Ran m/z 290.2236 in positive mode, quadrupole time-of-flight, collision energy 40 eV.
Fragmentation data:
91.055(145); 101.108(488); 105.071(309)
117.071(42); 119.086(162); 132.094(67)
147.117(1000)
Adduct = [M+H]+
Formula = C17H27N3O
Smiles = CC(C)c1ccc(C(C)N2CCCN(C(N)=O)CC2)cc1
